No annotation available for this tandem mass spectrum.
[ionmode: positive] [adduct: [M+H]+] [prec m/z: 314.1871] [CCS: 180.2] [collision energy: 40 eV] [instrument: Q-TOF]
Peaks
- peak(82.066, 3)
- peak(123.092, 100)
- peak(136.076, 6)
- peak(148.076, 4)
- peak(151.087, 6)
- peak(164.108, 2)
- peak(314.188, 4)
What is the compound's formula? C18H23N3O2. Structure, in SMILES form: COc1ccc2c(c1)CCCN2C(=O)Cc1c(C)nn(C)c1C.
